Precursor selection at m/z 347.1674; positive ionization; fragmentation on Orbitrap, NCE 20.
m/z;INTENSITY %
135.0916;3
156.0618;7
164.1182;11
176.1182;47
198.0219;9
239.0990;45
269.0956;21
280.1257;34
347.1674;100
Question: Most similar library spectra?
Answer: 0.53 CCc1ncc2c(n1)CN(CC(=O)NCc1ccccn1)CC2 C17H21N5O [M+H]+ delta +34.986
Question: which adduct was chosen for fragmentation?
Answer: [M+H]+
Question: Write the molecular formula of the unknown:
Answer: C18H20F2N4O
Question: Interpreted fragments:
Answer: 269.0956 C15H12FN3O+; 239.0990 C12H13F2N2O+; 176.1182 C10H14N3+; 164.1182 C9H14N3+; 156.0618 C8H8F2N+
Question: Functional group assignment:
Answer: amide; tertiary amine; benzene ring; pyrazole; aryl fluoride
Question: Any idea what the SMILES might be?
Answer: O=C(CN1CCn2nc(C3CC3)cc2C1)NCc1cc(F)cc(F)c1
